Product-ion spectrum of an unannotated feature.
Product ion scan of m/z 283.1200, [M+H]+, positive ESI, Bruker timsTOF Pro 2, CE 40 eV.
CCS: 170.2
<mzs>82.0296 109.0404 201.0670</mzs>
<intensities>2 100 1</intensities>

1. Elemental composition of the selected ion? C15H15N4O2+
2. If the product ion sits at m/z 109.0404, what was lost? C10H10N2O
3. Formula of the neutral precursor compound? C15H14N4O2
4. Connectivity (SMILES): Cc1c(NC(=O)c2cnn(C)c2)cccc1-c1ncco1
5. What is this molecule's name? 1-methyl-N-[2-methyl-3-(1,3-oxazol-2-yl)phenyl]-1H-pyrazole-4-carboxamide
